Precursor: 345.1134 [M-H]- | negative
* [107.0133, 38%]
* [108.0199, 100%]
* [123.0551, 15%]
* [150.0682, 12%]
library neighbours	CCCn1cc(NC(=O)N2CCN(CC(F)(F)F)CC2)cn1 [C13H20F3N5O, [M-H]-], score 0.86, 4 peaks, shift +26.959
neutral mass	346.1197
formula	C17H19ClN4O2
fragments	123.0551 C6H7N2O-, 108.0199 C4H2N3O-
rdbe	10
groups	amide; lactam; benzene ring; pyrazole; aryl chloride
smiles	CC(C)n1cc(NC(=O)c2cc(N3CCCC3=O)ccc2Cl)cn1
instrument	Bruker timsTOF Pro 2
collision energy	40 eV
ccs	193.9
